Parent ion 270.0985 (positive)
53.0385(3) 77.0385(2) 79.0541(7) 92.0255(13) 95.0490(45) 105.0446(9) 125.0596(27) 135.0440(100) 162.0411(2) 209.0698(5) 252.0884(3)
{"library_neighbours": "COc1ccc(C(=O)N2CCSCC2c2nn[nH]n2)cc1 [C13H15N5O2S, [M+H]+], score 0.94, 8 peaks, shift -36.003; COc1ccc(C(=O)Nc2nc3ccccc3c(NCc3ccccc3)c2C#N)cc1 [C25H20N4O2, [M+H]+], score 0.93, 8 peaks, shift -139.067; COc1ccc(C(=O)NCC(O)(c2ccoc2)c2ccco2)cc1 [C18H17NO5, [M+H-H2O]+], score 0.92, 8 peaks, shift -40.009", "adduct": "[M+H]+", "neutral_mass": "269.0913", "candidate_formulas": "C13H11N5O2 (-0.2 ppm), C10H15ClF3N3 (+2.1 ppm), C8H12ClN9 (+3.0 ppm), C10H12FN5O3 (-4.4 ppm); 11 CHNOPSFCl formulas within 5 ppm", "formula": "C13H11N5O2", "precursor_ion": "C13H12N5O2+", "diagnostic_ions": "135.0440 = methylenedioxybenzyl or methoxybenzoyl; 77.0385 = phenyl", "rdbe": "11", "smiles": "COc1ccc(C(=O)Nc2nc3ncccn3n2)cc1", "instrument": "Orbitrap ID-X", "collision_energy": "NCE 60%"}
